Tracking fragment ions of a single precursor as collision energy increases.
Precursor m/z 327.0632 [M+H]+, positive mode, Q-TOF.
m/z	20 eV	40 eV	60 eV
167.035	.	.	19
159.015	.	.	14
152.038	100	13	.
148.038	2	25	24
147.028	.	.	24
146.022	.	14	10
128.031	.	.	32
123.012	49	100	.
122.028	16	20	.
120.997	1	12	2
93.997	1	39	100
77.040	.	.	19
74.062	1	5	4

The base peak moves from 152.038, C4H10NO3S+, at the lowest energy to 93.997, CH4NO2S+, at the highest.
FRAGMENTS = 152.038 C4H10NO3S+; 148.038 C6H5F3N+; 146.022 C6H3F3N+; 123.012 C3H7O3S+; 122.028 C3H8NO2S+; 120.997 C3H5O3S+; 93.997 CH4NO2S+
FORMULA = C11H13F3N2O4S
SMILES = COCCS(=O)(=O)NCC(=O)Nc1ccc(F)c(F)c1F
